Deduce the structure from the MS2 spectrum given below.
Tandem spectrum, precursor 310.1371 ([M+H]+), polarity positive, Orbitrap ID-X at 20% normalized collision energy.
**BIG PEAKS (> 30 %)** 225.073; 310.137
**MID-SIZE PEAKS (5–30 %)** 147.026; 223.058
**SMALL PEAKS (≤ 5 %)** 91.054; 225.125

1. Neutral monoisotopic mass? 309.1300
2. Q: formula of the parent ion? C18H20N3S+
3. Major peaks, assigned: 225.073 C15H13S+, 223.058 C15H11S+, 147.026 C9H7S+
4. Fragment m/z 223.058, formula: C15H11S+
5. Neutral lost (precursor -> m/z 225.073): C3H7N3
6. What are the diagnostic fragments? 91.054 = benzyl/tropylium
7. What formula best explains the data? C18H19N3S
8. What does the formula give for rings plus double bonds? 11
9. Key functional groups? guanidine; thioether; benzene ring
10. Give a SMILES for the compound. c1ccc2c(c1)CSc1ccccc1C2CNC1=NCCN1
